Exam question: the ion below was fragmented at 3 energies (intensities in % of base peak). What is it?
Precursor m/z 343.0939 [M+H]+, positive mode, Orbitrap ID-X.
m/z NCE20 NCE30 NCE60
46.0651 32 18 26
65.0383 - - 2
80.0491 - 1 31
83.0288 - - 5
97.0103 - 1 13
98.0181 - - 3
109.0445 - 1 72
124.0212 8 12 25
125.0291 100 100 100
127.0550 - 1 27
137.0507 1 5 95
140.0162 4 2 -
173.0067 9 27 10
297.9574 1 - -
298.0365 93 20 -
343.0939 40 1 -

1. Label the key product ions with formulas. 298.0365 C13H13FNO2S2+, 173.0067 C7H6FO2S+, 125.0291 C6H7NS+, 124.0212 C6H6NS+, 109.0445 C7H6F+, 97.0103 C5H5S+, 46.0651 C2H8N+
2. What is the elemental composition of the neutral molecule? C15H19FN2O2S2
3. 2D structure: Cc1cc(S(=O)(=O)NCC(c2ccsc2)N(C)C)ccc1F
